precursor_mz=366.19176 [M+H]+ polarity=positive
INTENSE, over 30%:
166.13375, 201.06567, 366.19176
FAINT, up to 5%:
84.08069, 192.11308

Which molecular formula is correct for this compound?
C20H23N5O2
Precursor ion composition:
C20H24N5O2+
Note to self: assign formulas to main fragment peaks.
201.06567 C11H9N2O2+; 166.13375 C9H16N3+
Please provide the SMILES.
Cc1[nH]ncc1C1CCN(C(=O)Nc2ccc3ccc(=O)n(C)c3c2)CC1
MS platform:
Orbitrap ID-X
Which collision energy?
20% (normalized)
